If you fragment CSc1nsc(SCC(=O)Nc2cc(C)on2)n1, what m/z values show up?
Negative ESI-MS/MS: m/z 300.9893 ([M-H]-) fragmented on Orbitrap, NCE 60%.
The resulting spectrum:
162.9456,17 <C3H3N2S3->; 122.0354,33; 66.0092,12; 57.9751,100 <CNS->
